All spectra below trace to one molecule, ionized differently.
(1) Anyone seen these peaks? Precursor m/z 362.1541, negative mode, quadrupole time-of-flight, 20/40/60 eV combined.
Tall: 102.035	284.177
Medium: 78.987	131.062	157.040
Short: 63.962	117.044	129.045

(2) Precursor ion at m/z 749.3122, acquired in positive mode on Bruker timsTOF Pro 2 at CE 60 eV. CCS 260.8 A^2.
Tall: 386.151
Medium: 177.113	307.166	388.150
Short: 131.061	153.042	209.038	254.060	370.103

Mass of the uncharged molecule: 363.1614 from 362.1541 as [M-H]-; 363.1615 from 749.3122 as [2M+Na]+.
Which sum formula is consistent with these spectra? C18H25N3O3S
Q: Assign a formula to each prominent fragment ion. from the [M-H]- precursor, 284.177 C17H22N3O-, 157.040 C9H5N2O-, 131.062 C8H7N2-, 102.035 C7H4N-, 78.987 CH3O2S-
Best-matching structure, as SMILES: CS(=O)(=O)N(CC(=O)NC1CCCCCCC1)c1cccc(C#N)c1
Which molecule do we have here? 2-[N-(3-cyanophenyl)methanesulfonamido]-N-cyclooctylacetamide
